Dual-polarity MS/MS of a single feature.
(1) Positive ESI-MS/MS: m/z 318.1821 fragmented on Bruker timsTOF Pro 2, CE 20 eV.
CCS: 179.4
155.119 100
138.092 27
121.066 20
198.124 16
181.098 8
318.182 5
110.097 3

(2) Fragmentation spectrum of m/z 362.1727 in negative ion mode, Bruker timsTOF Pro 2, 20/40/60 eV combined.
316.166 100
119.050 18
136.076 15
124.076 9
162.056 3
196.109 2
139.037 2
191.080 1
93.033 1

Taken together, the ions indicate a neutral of 317.1748 from 318.1821 as [M+H]+, 317.1745 from 362.1727 as [M+HCOO]-.
{"formula": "C17H23N3O3", "fragments": "from the [M+H]+ precursor, 198.124 C9H16N3O2+; 181.098 C9H13N2O2+; 155.119 C8H15N2O+; 138.092 C8H12NO+; 121.066 C8H9O+", "smiles": "CC(NC(=O)NCc1nc(C(C)(C)C)co1)c1cccc(O)c1"}
